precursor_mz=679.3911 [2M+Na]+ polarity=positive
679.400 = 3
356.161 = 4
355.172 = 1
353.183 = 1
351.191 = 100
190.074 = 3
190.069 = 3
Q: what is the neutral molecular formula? C17H24N6O. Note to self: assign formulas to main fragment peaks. 351.191 C17H24N6NaO+, 190.074 C8H8N5O+. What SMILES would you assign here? CCC1Cc2ccccc2CN1C(=O)NCc1nnc(N(C)C)[nH]1. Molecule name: N-{[5-(dimethylamino)-4H-1,2,4-triazol-3-yl]methyl}-3-ethyl-1,2,3,4-tetrahydroisoquinoline-2-carboxamide. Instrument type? Bruker timsTOF Pro 2. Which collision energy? 20/40/60 eV combined. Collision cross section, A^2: 255.0.
